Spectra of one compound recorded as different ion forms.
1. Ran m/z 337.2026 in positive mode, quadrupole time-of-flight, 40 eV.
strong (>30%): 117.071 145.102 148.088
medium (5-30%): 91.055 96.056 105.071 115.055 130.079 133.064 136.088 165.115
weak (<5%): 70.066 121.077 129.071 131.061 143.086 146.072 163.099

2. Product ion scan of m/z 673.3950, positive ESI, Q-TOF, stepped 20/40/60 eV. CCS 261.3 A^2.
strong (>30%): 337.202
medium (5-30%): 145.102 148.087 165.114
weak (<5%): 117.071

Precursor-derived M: 336.1953 from 337.2026 as [M+H]+, 336.1939 from 673.3950 as [2M+H]+.
Question: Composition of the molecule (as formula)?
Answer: C20H24N4O
Question: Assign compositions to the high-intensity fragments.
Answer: from the [2M+H]+ precursor, 337.202 C20H25N4O+, 165.114 C8H13N4+, 148.087 C8H10N3+, 145.102 C11H13+
Question: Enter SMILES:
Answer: Cc1ccccc1C1(C(=O)N2CCCC2c2ccc(N)nn2)CCC1
